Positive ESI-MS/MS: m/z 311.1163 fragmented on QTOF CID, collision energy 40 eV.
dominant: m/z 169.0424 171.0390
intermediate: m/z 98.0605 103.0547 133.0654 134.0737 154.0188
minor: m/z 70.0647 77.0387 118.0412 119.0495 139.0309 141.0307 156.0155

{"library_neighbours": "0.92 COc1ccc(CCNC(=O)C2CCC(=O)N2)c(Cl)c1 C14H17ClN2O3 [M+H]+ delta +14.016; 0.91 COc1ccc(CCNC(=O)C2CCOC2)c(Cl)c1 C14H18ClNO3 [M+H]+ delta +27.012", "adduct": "[M+H]+", "candidate_formulas": "C14H11FN8 (-0.2 ppm), C15H19ClN2O3 (+1.9 ppm), C7H17F3N4O6 (-3.2 ppm), C14H24Cl2O3 (-4.0 ppm), C8H15F5N4O3 (+8.4 ppm); 46 CHNOPSFCl formulas within 10 ppm", "formula": "C15H19ClN2O3", "diagnostic_ions": "77.0387 = phenyl", "name": "N-[2-(2-chloro-4-methoxyphenyl)ethyl]-1-methyl-5-oxopyrrolidine-3-carboxamide", "smiles": "COc1ccc(CCNC(=O)C2CC(=O)N(C)C2)c(Cl)c1"}
